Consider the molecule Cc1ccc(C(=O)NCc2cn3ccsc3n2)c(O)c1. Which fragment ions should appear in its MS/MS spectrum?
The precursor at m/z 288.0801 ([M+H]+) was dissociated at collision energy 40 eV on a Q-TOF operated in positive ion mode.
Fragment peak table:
mz	rel. int.	assignment
137.0177	100.0	C6H5N2S+
135.0448	34.4	C8H7O2+
111.0021	11.0
107.0500	3.2	C7H7O+
Ion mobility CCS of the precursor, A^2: 166.9
